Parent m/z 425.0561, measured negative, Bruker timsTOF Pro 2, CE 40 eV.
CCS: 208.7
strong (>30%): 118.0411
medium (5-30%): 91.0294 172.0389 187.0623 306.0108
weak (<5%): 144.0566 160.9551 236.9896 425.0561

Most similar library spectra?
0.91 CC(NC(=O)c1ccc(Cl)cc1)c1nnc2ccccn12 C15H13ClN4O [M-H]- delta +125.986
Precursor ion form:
[M-H]-
Candidate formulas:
C27H10N2O4 (-1.6 ppm), C12H23Cl2F2N4O2PS (+2.2 ppm), C21H16Cl2N4O2 (-3.9 ppm), C16H10N8O7 (-9.1 ppm); 315 CHNOPSFCl formulas within 10 ppm
Write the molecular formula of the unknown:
C21H16Cl2N4O2
Which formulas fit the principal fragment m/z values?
187.0623 C9H7N4O-, 118.0411 C6H4N3-
Name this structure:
4-(2,3-dichlorophenoxy)-N-(1-{[1,2,4]triazolo[4,3-a]pyridin-3-yl}ethyl)benzamide
SMILES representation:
CC(NC(=O)c1ccc(Oc2cccc(Cl)c2Cl)cc1)c1nnc2ccccn12
